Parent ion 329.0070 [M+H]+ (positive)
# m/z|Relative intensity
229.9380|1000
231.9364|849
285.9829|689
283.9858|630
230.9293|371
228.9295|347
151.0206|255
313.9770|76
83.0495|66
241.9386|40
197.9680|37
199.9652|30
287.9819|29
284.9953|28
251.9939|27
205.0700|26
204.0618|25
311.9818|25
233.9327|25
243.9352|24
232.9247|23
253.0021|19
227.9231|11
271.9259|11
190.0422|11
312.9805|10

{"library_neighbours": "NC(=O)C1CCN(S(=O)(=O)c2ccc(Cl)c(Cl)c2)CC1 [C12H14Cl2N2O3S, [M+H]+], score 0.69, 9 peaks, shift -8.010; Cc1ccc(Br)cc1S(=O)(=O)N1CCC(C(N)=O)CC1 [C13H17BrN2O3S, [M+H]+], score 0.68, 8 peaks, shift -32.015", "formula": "C11H13BrN4OS", "fragments": "283.9858 C10H11BrN3S+; 229.9380 C6H5BrN3S+; 83.0495 C5H7O+", "neutral_losses": "CH3NO (formamide (or NH3 + CO)) to 283.9858", "groups": "amide, thioether, pyridine, imidazole, aryl bromide", "name": "2-({6-bromo-3H-imidazo[4,5-b]pyridin-2-yl}sulfanyl)-3-methylbutanamide", "smiles": "CC(C)C(Sc1nc2cc(Br)cnc2[nH]1)C(N)=O", "instrument": "Bruker timsTOF Pro 2", "collision_energy": "40 eV", "ccs": "165.5"}
